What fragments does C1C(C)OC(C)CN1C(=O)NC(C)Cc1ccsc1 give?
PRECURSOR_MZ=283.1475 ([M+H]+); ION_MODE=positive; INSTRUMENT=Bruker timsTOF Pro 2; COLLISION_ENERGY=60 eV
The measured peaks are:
DOMINANT (>30%) at m/z 97.012.
INTERMEDIATE (5-30%) at m/z 81.070,84.045.
MINOR (<5%) at m/z 79.055,110.020.
CCS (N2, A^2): 165.4
